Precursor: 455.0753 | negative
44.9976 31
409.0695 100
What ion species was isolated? [M+HCOO]-. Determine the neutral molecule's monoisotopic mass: 410.0770. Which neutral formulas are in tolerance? C18H19FN2O4S2 (+0.2 ppm), C17H19Cl2F3N2O2 (-1.1 ppm), C13H14F4N6O3S (-3.2 ppm), C13H14N8O6S (+3.4 ppm); 128 CHNOPSFCl formulas within 5 ppm. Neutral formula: C18H19FN2O4S2. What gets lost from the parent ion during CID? CH2O2 (formic acid from the adduct) to 409.0695. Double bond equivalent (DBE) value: 10. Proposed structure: COc1ccc(F)cc1S(=O)(=O)N1CC2CC1CC2NC(=O)c1cccs1. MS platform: Orbitrap ID-X. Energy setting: NCE 20%.
